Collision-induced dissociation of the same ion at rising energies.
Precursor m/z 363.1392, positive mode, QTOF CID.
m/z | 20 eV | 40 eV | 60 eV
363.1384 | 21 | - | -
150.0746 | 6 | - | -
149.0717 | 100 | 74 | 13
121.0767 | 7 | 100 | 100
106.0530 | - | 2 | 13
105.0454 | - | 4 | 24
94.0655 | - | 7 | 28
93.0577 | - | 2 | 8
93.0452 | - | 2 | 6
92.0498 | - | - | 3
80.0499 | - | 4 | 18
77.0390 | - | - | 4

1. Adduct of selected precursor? [M+H]+
2. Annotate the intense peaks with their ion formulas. 149.0717 C8H9N2O+, 106.0530 C6H6N2+, 80.0499 C5H6N+
3. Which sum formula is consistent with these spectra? C18H20ClFN4O
4. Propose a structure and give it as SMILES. Cn1ncc(C(=O)NC2CCN(c3ccc(Cl)c(F)c3)C2)c1C1CC1
5. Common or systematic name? N-[1-(4-chloro-3-fluorophenyl)pyrrolidin-3-yl]-5-cyclopropyl-1-methyl-1H-pyrazole-4-carboxamide
